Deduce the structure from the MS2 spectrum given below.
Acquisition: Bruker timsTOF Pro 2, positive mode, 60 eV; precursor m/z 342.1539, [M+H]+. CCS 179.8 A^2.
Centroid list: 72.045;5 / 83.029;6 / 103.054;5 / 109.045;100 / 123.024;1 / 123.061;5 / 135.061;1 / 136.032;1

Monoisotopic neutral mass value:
341.1461
What's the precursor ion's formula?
C17H25FNO3S+
Fragment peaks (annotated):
123.061 C8H8F+; 109.045 C7H6F+; 103.054 C8H7+; 72.045 C3H6NO+
Annotation, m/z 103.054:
C8H7+
Loss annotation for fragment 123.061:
C9H17NO3S
Is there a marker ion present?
109.045 = fluorobenzyl
Candidate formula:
C17H24FNO3S
In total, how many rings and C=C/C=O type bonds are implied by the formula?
6
Functional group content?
amide; sulfone; benzene ring; aryl fluoride
2D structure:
CC(C)(CNC(=O)CS(=O)(=O)C1CCCC1)c1cccc(F)c1
